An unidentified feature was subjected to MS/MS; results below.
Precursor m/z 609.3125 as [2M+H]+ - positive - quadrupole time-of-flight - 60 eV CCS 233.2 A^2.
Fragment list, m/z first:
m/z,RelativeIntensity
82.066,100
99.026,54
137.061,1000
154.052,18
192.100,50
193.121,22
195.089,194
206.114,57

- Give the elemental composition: C15H20N4O3
- Identified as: 1-(5-ethyl-4-methylfuran-2-carbonyl)-3-[(1H-1,2,3-triazol-1-yl)methyl]pyrrolidin-3-ol
- Inferred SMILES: CCc1oc(C(=O)N2CCC(O)(Cn3ccnn3)C2)cc1C
